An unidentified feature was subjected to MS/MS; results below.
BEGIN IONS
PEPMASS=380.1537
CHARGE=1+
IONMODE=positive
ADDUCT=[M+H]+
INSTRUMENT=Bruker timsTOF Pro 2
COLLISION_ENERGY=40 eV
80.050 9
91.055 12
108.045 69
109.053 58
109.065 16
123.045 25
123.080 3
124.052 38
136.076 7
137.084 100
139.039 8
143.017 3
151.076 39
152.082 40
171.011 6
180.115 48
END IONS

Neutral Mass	379.1453
Precursor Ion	C19H26NO5S+
Fragments	180.115 C11H16O2+; 152.082 C9H12O2+; 151.076 C9H11O2+; 137.084 C8H11NO+; 109.065 C7H9O+; 109.053 C6H7NO+; 108.045 C6H6NO+; 91.055 C7H7+
Formula	C19H25NO5S
Rdbe	8
Groups	aniline nitrogen; sulfonamide; benzene ring
Smiles	O=S(=O)(Nc1ccccc1OCC)c1cc(OCC)c(C)cc1OCC
